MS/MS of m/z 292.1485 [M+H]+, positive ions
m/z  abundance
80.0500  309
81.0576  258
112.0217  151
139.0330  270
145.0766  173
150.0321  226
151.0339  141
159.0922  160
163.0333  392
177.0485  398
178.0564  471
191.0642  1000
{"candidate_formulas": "C15H21N3OS (+2.4 ppm), C17H22ClNO (+7.7 ppm), C16H22NO2P (+8.3 ppm); 21 CHNOPSFCl formulas within 10 ppm", "formula": "C15H21N3OS", "precursor_ion": "C15H22N3OS+", "fragments": "191.0642 C10H11N2S+; 178.0564 C9H10N2S+; 177.0485 C9H9N2S+; 163.0333 C8H7N2S+; 151.0339 C7H7N2S+; 139.0330 C6H7N2S+; 81.0576 C5H7N+; 80.0500 C5H6N+", "groups": "amide; imidazole; thiazole", "smiles": "CCC(C)NC(=O)CCc1csc2nc(C3CC3)cn12", "name": "N-(butan-2-yl)-3-{6-cyclopropylimidazo[2,1-b][1,3]thiazol-3-yl}propanamide", "instrument": "Bruker timsTOF Pro 2", "collision_energy": "60 eV", "ccs": "170.4"}
